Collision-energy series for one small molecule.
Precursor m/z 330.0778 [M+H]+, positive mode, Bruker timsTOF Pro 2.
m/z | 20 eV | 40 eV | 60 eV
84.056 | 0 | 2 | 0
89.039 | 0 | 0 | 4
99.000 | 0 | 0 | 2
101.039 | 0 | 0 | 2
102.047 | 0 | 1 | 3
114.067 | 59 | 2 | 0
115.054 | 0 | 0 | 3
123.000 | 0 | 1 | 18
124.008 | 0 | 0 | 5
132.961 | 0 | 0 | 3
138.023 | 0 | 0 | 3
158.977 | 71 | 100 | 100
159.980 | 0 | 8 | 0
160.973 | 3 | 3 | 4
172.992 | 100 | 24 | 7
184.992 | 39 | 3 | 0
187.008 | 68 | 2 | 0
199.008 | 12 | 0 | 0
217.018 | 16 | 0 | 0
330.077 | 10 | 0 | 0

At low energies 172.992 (C8H7Cl2+) dominates the spectrum; 158.977 (C7H5Cl2+) does so at high energies.
FRAGMENTS: 217.018 C10H11Cl2O+, 199.008 C10H9Cl2+, 187.008 C9H9Cl2+, 184.992 C9H7Cl2+, 172.992 C8H7Cl2+, 158.977 C7H5Cl2+, 123.000 C7H4Cl+, 114.067 C4H8N3O+
FORMULA: C14H17Cl2N3O2
SMILES: COCCC(NCc1noc(C)n1)c1ccc(Cl)c(Cl)c1
